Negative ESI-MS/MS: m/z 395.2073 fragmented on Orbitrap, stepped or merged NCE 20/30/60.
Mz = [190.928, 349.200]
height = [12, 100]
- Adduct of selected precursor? [M+HCOO]-
- Which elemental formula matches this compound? C20H30O5
- Ion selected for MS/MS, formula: C21H31O7-
- Compound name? Hypoxyterpoid A
- Output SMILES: C=C1CCC2C(C)(C(=O)O)CC(O)CC2(C)C1CCC(C)=CC(=O)O
